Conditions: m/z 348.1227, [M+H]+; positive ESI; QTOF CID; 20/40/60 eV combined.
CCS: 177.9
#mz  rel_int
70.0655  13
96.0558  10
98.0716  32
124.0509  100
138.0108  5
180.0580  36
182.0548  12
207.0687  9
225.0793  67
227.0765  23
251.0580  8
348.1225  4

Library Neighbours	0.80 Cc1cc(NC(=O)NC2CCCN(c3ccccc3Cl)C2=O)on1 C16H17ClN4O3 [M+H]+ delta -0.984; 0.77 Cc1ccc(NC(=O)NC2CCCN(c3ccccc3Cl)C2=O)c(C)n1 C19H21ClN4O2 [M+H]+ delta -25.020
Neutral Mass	347.1149
Formula	C16H18ClN5O2
Fragments	225.0793 C11H14ClN2O+, 180.0580 C10H11ClN+, 124.0509 C5H6N3O+
Groups	lactam; urea; benzene ring; pyrazole; aryl chloride
Smiles	Cn1ccc(NC(=O)NC2CCCN(c3ccccc3Cl)C2=O)n1
Name	1-[1-(2-chlorophenyl)-2-oxopiperidin-3-yl]-3-(1-methyl-1H-pyrazol-3-yl)urea
